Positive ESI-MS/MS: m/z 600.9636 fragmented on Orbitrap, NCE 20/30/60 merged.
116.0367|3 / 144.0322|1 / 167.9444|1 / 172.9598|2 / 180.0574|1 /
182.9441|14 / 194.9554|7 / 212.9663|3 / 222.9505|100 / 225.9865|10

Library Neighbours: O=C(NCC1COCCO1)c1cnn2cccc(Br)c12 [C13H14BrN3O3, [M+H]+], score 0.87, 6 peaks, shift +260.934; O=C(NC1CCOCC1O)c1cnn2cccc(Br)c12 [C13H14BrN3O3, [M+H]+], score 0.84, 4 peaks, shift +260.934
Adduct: [M+H]+
Formula: C25H19Br2ClN4O2
Fragments: 225.9865 C9H9BrNO+; 222.9505 C8H4BrN2O+; 194.9554 C7H4BrN2+; 182.9441 C7H4BrO+; 116.0367 C7H4N2+
Rdbe: 17
Smiles: O=C(c1cnn2cc(Br)ccc12)N1CCN(C(=O)c2ccc(Br)cc2)C(c2ccc(Cl)cc2)C1
Name: eIF4A3-IN-2
